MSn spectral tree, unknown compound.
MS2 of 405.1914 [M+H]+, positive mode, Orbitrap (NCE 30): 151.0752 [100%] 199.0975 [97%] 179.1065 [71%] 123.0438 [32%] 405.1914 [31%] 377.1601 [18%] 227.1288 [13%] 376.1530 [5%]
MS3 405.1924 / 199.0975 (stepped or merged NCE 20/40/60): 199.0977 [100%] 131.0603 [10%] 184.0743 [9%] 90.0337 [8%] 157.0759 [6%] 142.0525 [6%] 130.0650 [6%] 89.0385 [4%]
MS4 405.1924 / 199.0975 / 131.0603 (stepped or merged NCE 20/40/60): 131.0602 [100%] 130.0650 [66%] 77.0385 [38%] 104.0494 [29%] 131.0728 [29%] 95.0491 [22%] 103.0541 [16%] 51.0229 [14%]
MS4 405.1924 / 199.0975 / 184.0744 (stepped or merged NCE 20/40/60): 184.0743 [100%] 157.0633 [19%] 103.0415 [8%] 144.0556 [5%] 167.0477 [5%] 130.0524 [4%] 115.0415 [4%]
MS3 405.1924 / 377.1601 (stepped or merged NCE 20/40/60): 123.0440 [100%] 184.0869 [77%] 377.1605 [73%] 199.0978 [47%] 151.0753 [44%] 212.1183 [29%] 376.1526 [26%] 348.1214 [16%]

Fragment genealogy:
C23H25N4O3+, minus C12H14O3 gives C11H11N4+, minus C3H4N2 gives C8H7N2+
C23H25N4O3+, minus C12H14O3 gives C11H11N4+, minus CH3 gives C10H8N4+
C23H25N4O3+, minus C2H4 gives C21H21N4O3+
{"formula": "C23H24N4O3", "smiles": "n1(C)nccc1-c1cccc(-c2noc(Cc3ccc(OCC)c(OCC)c3)n2)c1", "name": "5-[(3,4-DIETHOXYPHENYL)METHYL]-3-[3-(1-METHYL-1H-PYRAZOL-5-YL)PHENYL]-1,2,4-OXADIAZOLE"}
